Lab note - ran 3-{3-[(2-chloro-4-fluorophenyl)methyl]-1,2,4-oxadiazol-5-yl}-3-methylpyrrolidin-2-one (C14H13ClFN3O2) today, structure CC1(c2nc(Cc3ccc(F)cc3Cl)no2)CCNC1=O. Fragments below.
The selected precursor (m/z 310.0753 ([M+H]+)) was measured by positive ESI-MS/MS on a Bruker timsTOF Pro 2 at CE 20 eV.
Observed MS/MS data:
Product m/z: 98.0601 126.0555 143.0063 156.0015 185.0283 186.0129 275.1060 310.0756
rel. int.: 120 69 999 22 72 30 35 317
ion: [C5H8NO+] - [C7H5ClF+] - [C8H7ClFN2+] - [C14H14FN3O2+] [C14H14ClFN3O2+]
Ion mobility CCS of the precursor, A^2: 164.0
